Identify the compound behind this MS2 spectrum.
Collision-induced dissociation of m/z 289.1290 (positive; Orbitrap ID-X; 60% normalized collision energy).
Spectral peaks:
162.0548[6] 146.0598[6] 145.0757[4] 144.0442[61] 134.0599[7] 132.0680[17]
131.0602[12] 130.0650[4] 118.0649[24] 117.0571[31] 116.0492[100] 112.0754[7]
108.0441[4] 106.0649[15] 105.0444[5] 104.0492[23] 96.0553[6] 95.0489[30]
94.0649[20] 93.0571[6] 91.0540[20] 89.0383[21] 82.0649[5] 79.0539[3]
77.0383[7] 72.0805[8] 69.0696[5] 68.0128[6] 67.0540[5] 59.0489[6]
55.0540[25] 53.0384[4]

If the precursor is [M+H]+, then M = 289.1290 - 1.0073 = 288.1217 Da.
Formula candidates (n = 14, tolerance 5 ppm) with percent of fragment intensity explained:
C12H18F2N4S -1.0 ppm, 73%
C8H17N8O2P +1.8 ppm, 100%
C14H16N4O3 -1.8 ppm, 100%
Fragment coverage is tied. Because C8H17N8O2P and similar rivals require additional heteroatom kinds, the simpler C14H16N4O3 is chosen (-1.8 ppm; RDBE 9).
Fragments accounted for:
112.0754 C6H10NO+, loss of C8H7N3O2
77.0383 C6H5+, loss of C8H12N4O3; phenyl
72.0805 C4H10N+, loss of C10H7N3O3; valine immonium
59.0489 C3H7O+, loss of C11H10N4O2
55.0540 C4H7+, loss of C10H10N4O3
Cleaved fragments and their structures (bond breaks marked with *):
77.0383 *c1ccccc1
72.0805 *NC(*)C(C)C
55.0540 *C(*)C(C)C
Note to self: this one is CC(C)C(NC(=O)c1cn(-c2ccccc2)nn1)C(=O)O, C14H16N4O3.
Stereo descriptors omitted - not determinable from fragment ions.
